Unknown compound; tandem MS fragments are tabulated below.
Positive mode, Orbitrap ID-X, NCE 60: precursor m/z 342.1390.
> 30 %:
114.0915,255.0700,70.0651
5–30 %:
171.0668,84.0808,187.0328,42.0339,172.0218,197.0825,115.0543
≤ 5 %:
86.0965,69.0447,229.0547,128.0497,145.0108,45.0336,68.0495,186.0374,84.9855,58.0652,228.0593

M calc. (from [M+H]+): 342.1390 - 1.0073 = 341.1317 Da
Against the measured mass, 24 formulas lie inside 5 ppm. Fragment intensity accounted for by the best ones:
C11H18F3N5O4 +1.9 ppm, 88%
C17H19N5OS +2.0 ppm, 100%
C13H24FNO6S +2.6 ppm, 89%
C16H21ClFN3O2 +3.2 ppm, 88%
Final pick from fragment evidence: C17H19N5OS, at +2.0 ppm, RDBE 11.
Going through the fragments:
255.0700 C13H11N4S+, loss of morpholine (C4H9NO)
114.0915 C6H12NO+, loss of C11H8N4S
84.0808 C5H10N+, loss of C12H10N4OS
70.0651 C4H8N+, loss of C13H12N4OS
42.0339 C2H4N+, loss of C15H16N4OS
Best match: c1ccc(-c2cc(SCCN3CCOCC3)n3ncnc3n2)cc1 [C17H19N5OS]
